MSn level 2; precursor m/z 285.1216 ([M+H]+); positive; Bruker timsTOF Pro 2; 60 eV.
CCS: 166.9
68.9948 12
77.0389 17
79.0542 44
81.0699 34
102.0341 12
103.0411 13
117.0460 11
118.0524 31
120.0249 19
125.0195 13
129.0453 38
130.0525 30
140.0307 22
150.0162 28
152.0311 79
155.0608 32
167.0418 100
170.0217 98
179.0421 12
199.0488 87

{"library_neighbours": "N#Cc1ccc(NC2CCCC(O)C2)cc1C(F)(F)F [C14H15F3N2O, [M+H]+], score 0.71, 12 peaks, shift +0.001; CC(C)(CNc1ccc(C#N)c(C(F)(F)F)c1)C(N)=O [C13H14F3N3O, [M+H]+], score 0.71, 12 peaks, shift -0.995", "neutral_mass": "284.1136", "formula": "C14H15F3N2O", "fragments": "199.0488 C9H6F3N2+, 170.0217 C8H3F3N+, 167.0418 C8H5F2N2+, 152.0311 C8H4F2N+, 79.0542 C6H7+", "diagnostic_ions": "77.0389 = phenyl", "smiles": "N#Cc1ccc(NC2CCCCC2O)cc1C(F)(F)F"}
